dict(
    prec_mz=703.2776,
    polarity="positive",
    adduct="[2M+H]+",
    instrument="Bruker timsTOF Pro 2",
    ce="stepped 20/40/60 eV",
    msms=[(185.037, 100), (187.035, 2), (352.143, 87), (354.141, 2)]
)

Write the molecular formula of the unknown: C17H22ClN3O3
Product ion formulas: 185.037 C9H10ClO2+
Q: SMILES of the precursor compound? COc1cc(CNc2nnc(CC3CCCC3)o2)cc(Cl)c1OC
Identify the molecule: N-[(3-chloro-4,5-dimethoxyphenyl)methyl]-5-(cyclopentylmethyl)-1,3,4-oxadiazol-2-amine
